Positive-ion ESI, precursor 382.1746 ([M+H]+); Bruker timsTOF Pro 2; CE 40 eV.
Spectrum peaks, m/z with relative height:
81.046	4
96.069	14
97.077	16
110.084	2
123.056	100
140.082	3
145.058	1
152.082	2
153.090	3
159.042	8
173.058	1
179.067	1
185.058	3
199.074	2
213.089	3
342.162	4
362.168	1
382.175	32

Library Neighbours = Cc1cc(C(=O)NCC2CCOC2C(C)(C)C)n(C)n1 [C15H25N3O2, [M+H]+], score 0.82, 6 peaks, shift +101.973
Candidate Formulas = C16H23F4N3O3 (-0.6 ppm), C19H22F3N3O2 (+2.4 ppm), C11H21F2N9O4 (-3.0 ppm), C18H24FN3O5 (-7.0 ppm), C17H30F2NO2PS (-7.8 ppm); 80 CHNOPSFCl formulas within 10 ppm
Formula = C19H22F3N3O2
Precursor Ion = C19H23F3N3O2+
Fragments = 159.042 C8H6F3+, 97.077 C5H9N2+, 96.069 C5H8N2+
Rdbe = 9
Smiles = Cc1cc(C(=O)NCC2(c3cccc(C(F)(F)F)c3)CCOCC2)n(C)n1
